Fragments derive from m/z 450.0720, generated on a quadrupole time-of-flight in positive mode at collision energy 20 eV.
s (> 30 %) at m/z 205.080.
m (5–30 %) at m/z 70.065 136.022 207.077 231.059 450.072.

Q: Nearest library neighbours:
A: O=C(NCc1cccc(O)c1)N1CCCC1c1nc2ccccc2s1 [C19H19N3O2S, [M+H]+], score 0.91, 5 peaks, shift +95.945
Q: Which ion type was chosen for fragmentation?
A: [M+H]+
Q: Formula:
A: C20H20ClN3O3S2
Q: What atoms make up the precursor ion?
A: C20H21ClN3O3S2+
Q: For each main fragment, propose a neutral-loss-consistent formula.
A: 231.059 C12H11N2OS+; 205.080 C11H13N2S+; 136.022 C7H6NS+
Q: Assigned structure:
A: CS(=O)(=O)c1ccc(CNC(=O)N2CCCC2c2nc3ccccc3s2)cc1Cl
